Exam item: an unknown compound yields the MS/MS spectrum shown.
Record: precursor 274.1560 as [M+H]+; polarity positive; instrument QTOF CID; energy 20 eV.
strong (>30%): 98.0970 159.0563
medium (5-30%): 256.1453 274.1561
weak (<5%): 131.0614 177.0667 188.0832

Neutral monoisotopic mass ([M+H]+): 274.1560 - 1.0073 = 273.1487 Da
The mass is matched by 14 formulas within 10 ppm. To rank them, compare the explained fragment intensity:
C13H24NO3P -2.4 ppm, 100%
C14H24ClNO2 -3.1 ppm, 100%
C15H19N3O2 +3.6 ppm, 100%
Coverage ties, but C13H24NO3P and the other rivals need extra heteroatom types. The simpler C15H19N3O2 is right (+3.6 ppm; RDBE 8).
Peak-by-peak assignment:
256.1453 C15H18N3O+, loss of water (H2O)
159.0563 C9H7N2O+, loss of C6H13NO
98.0970 C6H12N+, loss of C9H8N2O2
Spectrum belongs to [2-methyl-1-(5-methyl-2H-indazole-7-carbonyl)pyrrolidin-2-yl]methanol (C15H19N3O2); structure given as Cc1cc(C(=O)N2CCCC2(C)CO)c2n[nH]cc2c1.
